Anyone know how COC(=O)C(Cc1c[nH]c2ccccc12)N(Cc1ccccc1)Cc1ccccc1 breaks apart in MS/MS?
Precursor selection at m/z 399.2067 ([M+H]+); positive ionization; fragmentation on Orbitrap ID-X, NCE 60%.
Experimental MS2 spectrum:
≤ 5 %: 142.0649 [C10H8N+]	143.0728 [C10H9N+]	144.0806 [C10H10N+]	145.0521	166.0778	181.1013 [C14H13+]	218.0969 [C16H12N+]. 5–30 %: 130.0650 [C9H8N+]	170.0602 [C11H8NO+]. > 30 %: 91.0539 [C7H7+]	160.0756 [C10H10NO+].
